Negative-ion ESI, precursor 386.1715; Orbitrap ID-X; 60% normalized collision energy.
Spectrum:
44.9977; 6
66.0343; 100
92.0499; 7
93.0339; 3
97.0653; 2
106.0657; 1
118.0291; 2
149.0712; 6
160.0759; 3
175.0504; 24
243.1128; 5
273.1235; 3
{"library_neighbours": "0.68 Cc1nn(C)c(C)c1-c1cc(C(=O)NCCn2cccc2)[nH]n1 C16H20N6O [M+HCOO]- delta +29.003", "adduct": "[M+HCOO]-", "formula": "C19H23N3O3", "fragments": "175.0504 C9H7N2O2-, 92.0499 C6H6N-, 66.0343 C4H4N-", "smiles": "CNC(=O)c1cccc(NC(=O)CC2(n3cccc3)CCOCC2)c1"}
